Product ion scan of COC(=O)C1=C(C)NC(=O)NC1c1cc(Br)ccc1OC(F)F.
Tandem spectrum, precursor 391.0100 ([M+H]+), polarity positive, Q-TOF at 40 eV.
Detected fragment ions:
+++ 30-100% at m/z 85.0285 / 114.0354 / 126.0553 / 146.0618 / 209.9552 / 248.9542 / 266.9661 / 280.9806 / 281.9938 / 282.9785.
++ 5-30% at m/z 219.9761 / 220.9603 / 221.9735 / 247.9709 / 267.9774 / 279.9967.
